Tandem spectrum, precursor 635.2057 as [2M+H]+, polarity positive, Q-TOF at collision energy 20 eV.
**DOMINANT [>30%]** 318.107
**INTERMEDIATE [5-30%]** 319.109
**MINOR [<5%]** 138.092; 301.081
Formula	C13H14F3N3O3
Smiles	O=C1CCC(NC(=O)c2ncoc2C(F)(F)F)C(C2CC2)N1
Name	N-[(2S,3R)-2-cyclopropyl-6-oxopiperidin-3-yl]-5-(trifluoromethyl)-1,3-oxazole-4-carboxamide
